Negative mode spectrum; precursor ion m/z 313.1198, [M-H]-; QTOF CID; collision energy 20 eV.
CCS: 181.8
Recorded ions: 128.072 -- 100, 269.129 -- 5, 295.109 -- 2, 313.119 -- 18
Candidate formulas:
C17H18N2O4 (+1.3 ppm), C11H20F2N2O6 (-5.9 ppm), C15H15FN6O (-6.6 ppm); 48 CHNOPSFCl formulas within 10 ppm
Formula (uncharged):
C17H18N2O4
Which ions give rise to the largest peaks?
269.129 C16H17N2O2-, 128.072 C6H10NO2-
Elucidated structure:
O=C(O)C1CCCCN1C(=O)Cc1coc(-c2ccccc2)n1
Proposed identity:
1-[2-(2-phenyl-1,3-oxazol-4-yl)acetyl]piperidine-2-carboxylic acid
